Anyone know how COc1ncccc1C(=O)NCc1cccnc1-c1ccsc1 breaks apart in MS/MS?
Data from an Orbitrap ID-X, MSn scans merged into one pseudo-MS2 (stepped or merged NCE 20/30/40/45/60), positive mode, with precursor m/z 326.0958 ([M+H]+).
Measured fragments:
over 30%: 326.0964	174.0372	136.0392. 5 to 30%: 173.0295	147.0262	130.0650	96.0442. up to 5%: 141.0572	80.0492	78.0337	51.0229.
